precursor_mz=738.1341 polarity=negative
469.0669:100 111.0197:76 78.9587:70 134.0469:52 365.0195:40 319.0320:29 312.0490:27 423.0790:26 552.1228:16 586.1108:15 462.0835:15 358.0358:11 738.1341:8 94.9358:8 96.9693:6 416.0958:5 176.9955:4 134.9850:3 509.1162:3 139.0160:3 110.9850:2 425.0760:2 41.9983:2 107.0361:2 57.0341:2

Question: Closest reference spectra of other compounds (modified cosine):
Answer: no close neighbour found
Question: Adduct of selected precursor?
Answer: [M+Cl]-
Question: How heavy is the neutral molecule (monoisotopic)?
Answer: 703.1673
Question: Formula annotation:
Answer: C25H34N7O13PS
Question: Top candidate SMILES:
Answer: COC1C(OP(=O)(OCC2OC(n3cnc4c(N)ncnc43)CC2O)SCOC(=O)OC(C)C)C(CO)OC1n1ccc(=O)[nH]c1=O
Question: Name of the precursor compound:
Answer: Inarigivir soproxil
Question: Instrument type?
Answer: Orbitrap ID-X, MSn scans merged into one pseudo-MS2
Question: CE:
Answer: merged NCE 15/20/40/60
